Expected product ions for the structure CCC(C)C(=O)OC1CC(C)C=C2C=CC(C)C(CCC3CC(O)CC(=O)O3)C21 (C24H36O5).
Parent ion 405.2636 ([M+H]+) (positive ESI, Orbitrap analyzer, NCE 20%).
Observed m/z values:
#mass,relative abundance,Annotation
173.133,0.46,C13H17+
199.149,1.00,C15H19+
201.164,0.27,C15H21+
225.164,0.56,C17H21+
243.175,0.58,C17H23O+
249.164,0.22,C19H21+
267.175,0.31,C19H23O+
285.186,0.56,C19H25O2+
